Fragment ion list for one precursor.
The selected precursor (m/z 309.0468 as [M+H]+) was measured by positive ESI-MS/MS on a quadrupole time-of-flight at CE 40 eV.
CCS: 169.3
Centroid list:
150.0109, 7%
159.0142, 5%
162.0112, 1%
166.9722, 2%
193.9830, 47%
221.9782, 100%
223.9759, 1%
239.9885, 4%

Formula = C14H13ClN2O2S
Smiles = Clc1cccc(-c2nc(C(=O)N3CCOCC3)cs2)c1
Name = 4-[2-(3-chlorophenyl)-1,3-thiazole-4-carbonyl]morpholine
